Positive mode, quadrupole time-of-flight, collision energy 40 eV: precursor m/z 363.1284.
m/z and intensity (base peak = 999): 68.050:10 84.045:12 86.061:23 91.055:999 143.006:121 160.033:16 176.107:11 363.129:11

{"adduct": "[M+H]+", "formula": "C19H20ClFN2O2", "smiles": "O=C(NCc1c(F)cccc1Cl)C1(O)CCN(Cc2ccccc2)C1"}
